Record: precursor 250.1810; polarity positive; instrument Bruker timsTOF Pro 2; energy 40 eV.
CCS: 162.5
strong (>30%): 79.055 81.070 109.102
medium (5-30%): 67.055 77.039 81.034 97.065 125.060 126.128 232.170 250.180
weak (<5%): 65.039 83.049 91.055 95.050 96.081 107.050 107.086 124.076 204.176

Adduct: [M+H]+
Neutral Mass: 249.1729
Formula: C15H23NO2
Groups: amide
Smiles: O=C(NCC1CC2CCC1C2)C1CC2CCC1O2
